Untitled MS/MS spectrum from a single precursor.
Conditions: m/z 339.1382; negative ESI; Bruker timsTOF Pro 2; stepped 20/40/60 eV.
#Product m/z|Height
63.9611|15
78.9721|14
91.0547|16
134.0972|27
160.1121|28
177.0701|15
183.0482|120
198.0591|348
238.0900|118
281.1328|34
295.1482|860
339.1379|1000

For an [M-H]- ion, the uncharged species has mass 339.1382 + 1.0073 = 340.1455 Da.
60 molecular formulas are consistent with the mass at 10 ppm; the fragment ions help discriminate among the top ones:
C16H24N2O4S -0.6 ppm, 100%
C14H18F2N6O2 -1.3 ppm, 98%
C10H25N6O3PS +2.4 ppm, 100%
C9H24N8O2S2 -2.6 ppm, 98%
C9H21FN8O3S +3.9 ppm, 100%
Parsimony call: C16H24N2O4S (-0.6 ppm, RDBE 6) beats C10H25N6O3PS, which covers the fragments equally but needs more heteroatom kinds.
Fragment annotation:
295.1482 C15H23N2O2S-, loss of carbon dioxide (CO2)
281.1328 C14H21N2O2S-, loss of C2H2O2
238.0900 C12H16NO2S-, loss of C4H7NO2
198.0591 C9H12NO2S-, loss of C7H11NO2
183.0482 C9H11O2S-, loss of C7H12N2O2
Substructure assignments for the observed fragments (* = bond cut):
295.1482 *CN1CCC(NS(=O)(=O)c2ccccc2CCC)CC1
281.1328 *N1CCC(NS(=O)(=O)c2ccccc2CCC)CC1
198.0591 *NS(=O)(=O)c1ccccc1CCC
183.0482 *S(=O)(=O)c1ccccc1CCC
Best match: 2-[4-(2-propylbenzenesulfonamido)piperidin-1-yl]acetic acid (C16H24N2O4S), SMILES CCCc1ccccc1S(=O)(=O)NC1CCN(CC(=O)O)CC1
